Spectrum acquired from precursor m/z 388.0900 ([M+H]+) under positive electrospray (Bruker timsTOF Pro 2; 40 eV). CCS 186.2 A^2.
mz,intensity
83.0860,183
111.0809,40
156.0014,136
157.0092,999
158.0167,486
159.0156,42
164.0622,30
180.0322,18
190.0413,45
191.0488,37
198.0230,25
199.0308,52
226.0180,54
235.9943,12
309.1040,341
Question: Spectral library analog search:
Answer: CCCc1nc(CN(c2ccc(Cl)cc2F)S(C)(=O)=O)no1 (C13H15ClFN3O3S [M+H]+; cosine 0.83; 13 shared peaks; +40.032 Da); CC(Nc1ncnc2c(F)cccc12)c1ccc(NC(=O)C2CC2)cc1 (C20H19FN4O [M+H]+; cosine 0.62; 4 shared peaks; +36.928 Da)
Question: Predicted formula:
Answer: C16H19ClFN3O3S
Question: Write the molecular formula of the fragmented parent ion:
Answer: C16H20ClFN3O3S+
Question: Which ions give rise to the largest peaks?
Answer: 158.0167 C7H6ClFN+; 156.0014 C7H4ClFN+; 83.0860 C6H11+
Question: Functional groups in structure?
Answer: aniline nitrogen, sulfonamide, benzene ring, aryl fluoride, aryl chloride
Question: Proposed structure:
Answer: CS(=O)(=O)N(Cc1noc(C2CCCCC2)n1)c1ccc(Cl)cc1F
